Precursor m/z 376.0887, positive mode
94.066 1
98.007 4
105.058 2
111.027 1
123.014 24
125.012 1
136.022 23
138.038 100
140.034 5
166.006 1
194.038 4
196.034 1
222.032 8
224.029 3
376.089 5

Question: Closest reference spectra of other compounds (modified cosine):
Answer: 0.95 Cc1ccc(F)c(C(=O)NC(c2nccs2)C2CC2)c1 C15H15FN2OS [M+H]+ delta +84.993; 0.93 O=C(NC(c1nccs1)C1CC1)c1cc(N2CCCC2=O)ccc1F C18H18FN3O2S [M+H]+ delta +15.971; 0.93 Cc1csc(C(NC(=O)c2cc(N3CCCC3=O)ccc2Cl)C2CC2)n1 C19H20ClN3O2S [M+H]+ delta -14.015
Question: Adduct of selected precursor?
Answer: [M+H]+
Question: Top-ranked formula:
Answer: C18H18ClN3O2S
Question: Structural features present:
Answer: amide; lactam; benzene ring; thiazole; aryl chloride
Question: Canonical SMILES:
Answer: O=C(NC(c1nccs1)C1CC1)c1cc(N2CCCC2=O)ccc1Cl
Question: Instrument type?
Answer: Bruker timsTOF Pro 2
Question: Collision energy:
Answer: 20/40/60 eV combined
Question: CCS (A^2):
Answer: 188.1
